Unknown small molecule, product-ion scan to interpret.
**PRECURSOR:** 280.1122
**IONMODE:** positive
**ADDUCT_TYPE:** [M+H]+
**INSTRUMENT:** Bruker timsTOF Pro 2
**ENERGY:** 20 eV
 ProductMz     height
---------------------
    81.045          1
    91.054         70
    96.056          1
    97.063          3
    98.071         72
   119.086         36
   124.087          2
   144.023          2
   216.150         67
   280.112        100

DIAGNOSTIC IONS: 91.054 = benzyl/tropylium
FORMULA: C13H17N3O2S
SMILES: CC(CS(=O)(=O)Nc1ccnn1C)c1ccccc1
